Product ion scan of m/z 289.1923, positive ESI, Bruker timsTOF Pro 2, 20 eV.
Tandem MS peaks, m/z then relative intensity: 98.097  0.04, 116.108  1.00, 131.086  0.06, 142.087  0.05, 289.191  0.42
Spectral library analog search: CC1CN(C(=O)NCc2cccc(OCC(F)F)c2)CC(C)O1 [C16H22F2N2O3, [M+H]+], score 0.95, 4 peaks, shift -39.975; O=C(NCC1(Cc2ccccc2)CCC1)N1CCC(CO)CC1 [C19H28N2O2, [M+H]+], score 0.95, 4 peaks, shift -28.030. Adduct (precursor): [M+H]+. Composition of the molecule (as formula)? C17H24N2O2. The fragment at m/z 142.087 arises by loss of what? C10H13N. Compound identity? N-[(2,3-dihydro-1H-inden-5-yl)methyl]-2-(hydroxymethyl)-3-methylpyrrolidine-1-carboxamide. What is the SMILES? CC1CCN(C(=O)NCc2ccc3c(c2)CCC3)C1CO.
